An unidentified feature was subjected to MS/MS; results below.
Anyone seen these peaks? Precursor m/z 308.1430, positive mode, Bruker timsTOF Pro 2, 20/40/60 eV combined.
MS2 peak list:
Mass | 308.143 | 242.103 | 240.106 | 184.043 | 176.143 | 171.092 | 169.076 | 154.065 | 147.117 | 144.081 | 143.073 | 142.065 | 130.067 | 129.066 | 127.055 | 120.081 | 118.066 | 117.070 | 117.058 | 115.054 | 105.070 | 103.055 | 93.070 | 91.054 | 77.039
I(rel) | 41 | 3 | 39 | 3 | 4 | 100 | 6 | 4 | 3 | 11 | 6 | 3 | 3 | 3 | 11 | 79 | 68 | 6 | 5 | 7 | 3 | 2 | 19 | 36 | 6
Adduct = [M+H]+
Neutral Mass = 307.1354
Precursor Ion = C15H22N3O2S+
Fragments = 171.092 C11H11N2+; 120.081 C8H10N+; 118.066 C8H8N+
Diagnostic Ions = 91.054 = benzyl/tropylium; 77.039 = phenyl
Formula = C15H21N3O2S
Rdbe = 7
Groups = sulfonamide; benzene ring; pyrazole
Smiles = CCCCS(=O)(=O)NCc1ccccc1Cn1cccn1
